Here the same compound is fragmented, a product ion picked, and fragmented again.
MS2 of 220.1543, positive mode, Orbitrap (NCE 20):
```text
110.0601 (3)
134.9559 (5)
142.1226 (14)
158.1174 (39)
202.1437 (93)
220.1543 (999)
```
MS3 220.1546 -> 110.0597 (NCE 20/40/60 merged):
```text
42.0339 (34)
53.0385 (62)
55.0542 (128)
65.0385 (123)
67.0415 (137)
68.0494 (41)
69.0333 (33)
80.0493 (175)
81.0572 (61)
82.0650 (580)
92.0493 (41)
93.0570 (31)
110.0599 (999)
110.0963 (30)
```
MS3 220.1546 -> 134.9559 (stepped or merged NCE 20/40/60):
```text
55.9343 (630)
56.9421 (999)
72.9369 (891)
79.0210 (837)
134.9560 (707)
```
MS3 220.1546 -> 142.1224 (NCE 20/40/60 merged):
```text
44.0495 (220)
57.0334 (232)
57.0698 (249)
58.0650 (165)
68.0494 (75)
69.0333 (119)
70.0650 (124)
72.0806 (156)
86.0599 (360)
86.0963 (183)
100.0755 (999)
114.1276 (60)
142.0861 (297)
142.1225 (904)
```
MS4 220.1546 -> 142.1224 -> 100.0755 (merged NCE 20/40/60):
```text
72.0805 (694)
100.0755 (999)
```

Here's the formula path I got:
C10H22NO4+ -(C4H14O3)-> C6H8NO+
C10H22NO4+ -(C2H6O3)-> C8H16NO+ -(C3H6)-> C5H10NO+
Adduct: [M+H]+
Formula: C10H21NO4
Smiles: CCCCN1CC(O)C(O)C(O)C1CO
Name: Miglustat
